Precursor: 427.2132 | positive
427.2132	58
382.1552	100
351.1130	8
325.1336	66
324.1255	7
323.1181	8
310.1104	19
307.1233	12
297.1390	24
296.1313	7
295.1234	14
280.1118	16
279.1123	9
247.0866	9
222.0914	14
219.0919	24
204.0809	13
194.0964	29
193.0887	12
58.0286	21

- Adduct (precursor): [M+H]+
- Formula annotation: C26H26N4O2
- Identify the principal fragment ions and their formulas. 382.1552 C24H20N3O2+, 325.1336 C22H17N2O+, 297.1390 C21H17N2+, 219.0919 C15H11N2+, 194.0964 C14H12N+
- Chemical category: Indoles and derivatives / Indolecarboxylic acids and derivatives
- Which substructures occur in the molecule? amide, tertiary amine, benzene ring, indole
- Identify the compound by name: MEK inhibitor
- Predicted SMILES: CNC(=O)c1ccc2c(C(=Nc3cccc(CN(C)C)c3)c3ccccc3)c(O)[nH]c2c1
- MS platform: Orbitrap ID-X, MSn scans merged into one pseudo-MS2
- Energy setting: merged NCE 20/30/40/60
